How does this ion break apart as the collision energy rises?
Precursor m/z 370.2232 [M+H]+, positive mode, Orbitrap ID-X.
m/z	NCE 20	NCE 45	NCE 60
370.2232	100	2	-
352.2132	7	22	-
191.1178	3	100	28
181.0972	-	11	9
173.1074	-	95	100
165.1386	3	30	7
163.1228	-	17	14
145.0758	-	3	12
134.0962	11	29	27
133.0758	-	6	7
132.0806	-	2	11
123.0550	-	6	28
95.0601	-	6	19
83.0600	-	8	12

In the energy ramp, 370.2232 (C20H28N5O2+) starts as the base peak and 173.1074 (C11H13N2+) ends as it.
fragments	352.2132 C20H26N5O+; 191.1178 C11H15N2O+; 173.1074 C11H13N2+; 165.1386 C10H17N2+; 163.1228 C10H15N2+; 145.0758 C9H9N2+; 134.0962 C9H12N+; 132.0806 C9H10N+
formula	C20H27N5O2
smiles	Cn1cc(C(=O)Nc2ccc(N3CCOCC3)cn2)c(C2CCCCC2)n1
name	3-cyclohexyl-1-methyl-N-[5-(morpholin-4-yl)pyridin-2-yl]-1H-pyrazole-4-carboxamide
